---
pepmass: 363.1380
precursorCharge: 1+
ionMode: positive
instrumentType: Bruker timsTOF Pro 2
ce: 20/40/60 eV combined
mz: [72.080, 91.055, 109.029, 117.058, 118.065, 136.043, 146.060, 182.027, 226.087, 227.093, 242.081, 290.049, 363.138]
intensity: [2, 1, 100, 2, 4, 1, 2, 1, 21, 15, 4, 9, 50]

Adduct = [M+H]+
Formula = C18H22N2O4S
Smiles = c1(C(=O)N2CCc3cc(S(=O)(=O)N(CC)CC)ccc32)ccc(C)o1
Name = N,N-diethyl-1-(5-methylfuran-2-carbonyl)-2,3-dihydro-1H-indole-5-sulfonamide
